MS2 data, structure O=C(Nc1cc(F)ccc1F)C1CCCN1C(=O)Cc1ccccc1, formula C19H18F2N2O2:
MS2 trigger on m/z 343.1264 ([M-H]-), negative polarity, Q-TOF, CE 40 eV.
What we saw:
high, above 30% of base peak: m/z 136.0209 [C7H3FNO-],205.0784 [C11H10FN2O-],225.0847 [C11H11F2N2O-]
mid, 5-30%: m/z 125.0283,126.0359,128.0322 [C6H4F2N-],177.0476
Ion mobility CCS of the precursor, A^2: 180.8
